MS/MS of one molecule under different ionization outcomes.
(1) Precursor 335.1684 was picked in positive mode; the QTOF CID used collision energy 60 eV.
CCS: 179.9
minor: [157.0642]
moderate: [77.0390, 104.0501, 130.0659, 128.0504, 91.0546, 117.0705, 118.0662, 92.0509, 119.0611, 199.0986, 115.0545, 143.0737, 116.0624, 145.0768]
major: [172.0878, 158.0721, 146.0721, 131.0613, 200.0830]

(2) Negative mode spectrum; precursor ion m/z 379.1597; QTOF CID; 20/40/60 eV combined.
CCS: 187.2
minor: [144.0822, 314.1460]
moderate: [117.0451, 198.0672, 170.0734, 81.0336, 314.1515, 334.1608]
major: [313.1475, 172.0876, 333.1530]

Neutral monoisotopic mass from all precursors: 334.1611 from 335.1684 as [M+H]+, 334.1615 from 379.1597 as [M+HCOO]-.
Q: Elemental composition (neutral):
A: C17H20F2N4O
Q: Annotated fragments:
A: from the [M+H]+ precursor, 200.0830 C11H10N3O+; 130.0659 C6H9FNO+; 128.0504 C6H7FNO+; 77.0390 C6H5+
Q: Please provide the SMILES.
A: O=C(CCc1nncn1-c1ccccc1)NCC1CCC(F)(F)C1
